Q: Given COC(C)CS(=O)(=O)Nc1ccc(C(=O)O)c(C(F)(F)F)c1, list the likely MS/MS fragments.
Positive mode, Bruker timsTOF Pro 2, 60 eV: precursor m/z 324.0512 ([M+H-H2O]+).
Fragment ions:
81.015	12
88.019	37
108.025	41
111.005	20
113.023	11
131.011	38
138.015	51
140.032	10
158.022	100
160.036	18
166.010	25
166.024	12
